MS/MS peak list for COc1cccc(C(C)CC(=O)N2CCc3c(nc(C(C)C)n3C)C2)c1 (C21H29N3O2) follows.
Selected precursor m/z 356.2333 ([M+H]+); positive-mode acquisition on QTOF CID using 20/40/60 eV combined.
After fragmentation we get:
{"mz": [356.2335, 180.1503, 178.1345, 163.1228, 151.1235, 148.0993, 139.1228, 138.1155, 136.0999, 135.0810, 121.0646, 120.0571, 105.0703, 103.0545, 79.0545], "rel": [100, 36, 8, 12, 28, 2, 5, 2, 6, 38, 4, 2, 9, 3, 2]}
